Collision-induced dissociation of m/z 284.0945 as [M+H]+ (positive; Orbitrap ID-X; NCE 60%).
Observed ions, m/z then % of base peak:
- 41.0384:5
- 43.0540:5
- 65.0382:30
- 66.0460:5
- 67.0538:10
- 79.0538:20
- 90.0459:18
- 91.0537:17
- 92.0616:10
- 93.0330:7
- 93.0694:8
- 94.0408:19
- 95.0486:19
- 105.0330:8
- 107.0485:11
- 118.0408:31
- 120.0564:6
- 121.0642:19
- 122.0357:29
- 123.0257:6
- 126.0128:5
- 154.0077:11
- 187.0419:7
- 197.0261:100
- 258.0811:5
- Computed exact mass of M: 283.0878
- Label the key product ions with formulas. 197.0261 C9H9O3S+; 121.0642 C8H9O+; 118.0408 C8H6O+
- Are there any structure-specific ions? 105.0330 = benzoyl
- Best-fit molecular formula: C13H17NO4S
- What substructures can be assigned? amide; sulfone; benzene ring
- Output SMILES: Cc1ccc(C(=O)NC2CCOC2)cc1S(C)(=O)=O
